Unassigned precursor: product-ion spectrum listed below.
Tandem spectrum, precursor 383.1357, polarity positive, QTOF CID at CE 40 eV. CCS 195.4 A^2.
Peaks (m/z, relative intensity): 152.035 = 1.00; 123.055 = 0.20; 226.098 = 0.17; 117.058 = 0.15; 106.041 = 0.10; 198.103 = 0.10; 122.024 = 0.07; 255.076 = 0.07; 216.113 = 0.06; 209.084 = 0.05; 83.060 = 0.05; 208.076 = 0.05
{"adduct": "[M+H]+", "formula": "C19H18N4O5", "smiles": "Cc1c(NC(=O)COc2ccc([N+](=O)[O-])cc2)c(=O)n(-c2ccccc2)n1C"}
